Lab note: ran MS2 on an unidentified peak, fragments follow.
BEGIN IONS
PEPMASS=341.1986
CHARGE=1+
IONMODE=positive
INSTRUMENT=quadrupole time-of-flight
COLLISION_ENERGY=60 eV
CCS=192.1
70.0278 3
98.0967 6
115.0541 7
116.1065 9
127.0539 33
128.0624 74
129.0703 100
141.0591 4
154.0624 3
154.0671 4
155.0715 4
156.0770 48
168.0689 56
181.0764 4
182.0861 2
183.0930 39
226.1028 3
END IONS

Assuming [M+H]+, what neutral mass results? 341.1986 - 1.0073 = 340.1913 Da.
Mass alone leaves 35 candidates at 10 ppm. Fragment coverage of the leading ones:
C19H24N4O2 +4.1 ppm, 98%
C14H22F2N8 -6.5 ppm, 88%
C12H21FN10O +8.6 ppm, 87%
Scoring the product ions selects C19H24N4O2 (mass error +4.1 ppm, RDBE 10).
Which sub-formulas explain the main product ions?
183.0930 C12H11N2+, loss of C7H14N2O2
181.0764 C12H9N2+, loss of C7H16N2O2
168.0689 C11H8N2+, loss of C8H17N2O2
154.0671 C11H8N+, loss of C8H17N3O2
116.1065 C6H14NO+, loss of C13H11N3O
98.0967 C6H12N+, loss of C13H13N3O2
Here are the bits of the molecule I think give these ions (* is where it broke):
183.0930 *C(C)c1ccc(-c2cncnc2)cc1
181.0764 *C(C)c1ccc(-c2cncnc2)cc1
168.0689 *C(*)c1ccc(-c2cncnc2)cc1
116.1065 *N1CCOC(C)C1C
Structure: c1(C(C)NC(=O)N2CCOC(C)C2C)ccc(-c2cncnc2)cc1 (C19H24N4O2).
